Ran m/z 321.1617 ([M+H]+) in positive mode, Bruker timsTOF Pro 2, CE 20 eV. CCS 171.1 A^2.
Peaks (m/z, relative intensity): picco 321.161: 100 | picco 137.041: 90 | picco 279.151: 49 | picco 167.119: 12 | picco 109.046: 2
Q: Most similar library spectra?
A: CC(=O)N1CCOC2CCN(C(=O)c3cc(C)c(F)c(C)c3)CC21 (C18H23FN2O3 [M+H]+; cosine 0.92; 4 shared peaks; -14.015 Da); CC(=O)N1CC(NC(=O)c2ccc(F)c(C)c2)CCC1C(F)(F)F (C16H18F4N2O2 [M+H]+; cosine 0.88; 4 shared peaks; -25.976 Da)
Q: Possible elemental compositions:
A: C17H21FN2O3 (+2.5 ppm), C25H20 (-6.5 ppm), C15H29O3PS (-9.6 ppm); 34 CHNOPSFCl formulas within 10 ppm
Q: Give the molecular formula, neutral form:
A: C17H21FN2O3
Q: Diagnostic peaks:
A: 109.046 = fluorobenzyl
Q: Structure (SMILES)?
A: CC(=O)N1CCOC2CCN(C(=O)c3ccc(F)c(C)c3)CC21
